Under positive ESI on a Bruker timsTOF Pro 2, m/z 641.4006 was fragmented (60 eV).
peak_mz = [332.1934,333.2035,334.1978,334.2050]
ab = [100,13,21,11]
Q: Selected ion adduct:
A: [2M+Na]+
Q: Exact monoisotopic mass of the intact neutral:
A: 309.2052
Q: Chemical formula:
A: C16H27N3O3
Q: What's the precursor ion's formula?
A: C32H54N6NaO6+
